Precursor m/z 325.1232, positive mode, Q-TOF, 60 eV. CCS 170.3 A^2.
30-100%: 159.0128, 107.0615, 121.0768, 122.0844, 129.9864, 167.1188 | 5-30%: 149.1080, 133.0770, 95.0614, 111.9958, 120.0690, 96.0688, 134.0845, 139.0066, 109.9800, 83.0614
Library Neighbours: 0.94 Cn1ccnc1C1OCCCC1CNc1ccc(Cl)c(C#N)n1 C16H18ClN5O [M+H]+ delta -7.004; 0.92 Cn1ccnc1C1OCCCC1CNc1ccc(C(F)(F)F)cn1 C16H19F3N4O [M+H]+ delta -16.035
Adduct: [M+H]+
Neutral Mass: 324.1153
Formula: C15H18ClFN4O
Fragments: 167.1188 C9H15N2O+; 159.0128 C6H5ClFN2+; 129.9864 C5H2ClFN+; 122.0844 C7H10N2+; 96.0688 C5H8N2+
Smiles: Cn1ccnc1C1OCCCC1CNc1ncc(Cl)cc1F
Name: 5-chloro-3-fluoro-N-{[(2R,3S)-2-(1-methyl-1H-imidazol-2-yl)oxan-3-yl]methyl}pyridin-2-amine
